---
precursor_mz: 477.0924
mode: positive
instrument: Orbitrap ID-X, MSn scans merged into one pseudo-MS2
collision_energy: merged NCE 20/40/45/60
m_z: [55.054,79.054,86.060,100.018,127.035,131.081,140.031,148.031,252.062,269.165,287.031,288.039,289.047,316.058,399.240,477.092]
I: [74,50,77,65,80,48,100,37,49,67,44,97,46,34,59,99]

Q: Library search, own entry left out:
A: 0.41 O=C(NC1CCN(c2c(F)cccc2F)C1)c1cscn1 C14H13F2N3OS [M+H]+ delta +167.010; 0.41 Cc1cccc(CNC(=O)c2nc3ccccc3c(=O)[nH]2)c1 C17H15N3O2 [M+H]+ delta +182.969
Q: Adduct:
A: [M+H]+
Q: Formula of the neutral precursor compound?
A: C25H15ClF2N4O2
Q: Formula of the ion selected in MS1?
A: C25H16ClF2N4O2+
Q: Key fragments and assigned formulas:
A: 140.031 C7H4F2N+, 100.018 C7H2N+, 79.054 C6H7+
Q: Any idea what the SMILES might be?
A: O=C(O)c1ccc(Nc2ncc3c(n2)-c2ccc(Cl)cc2C(c2c(F)cccc2F)=NC3)cc1
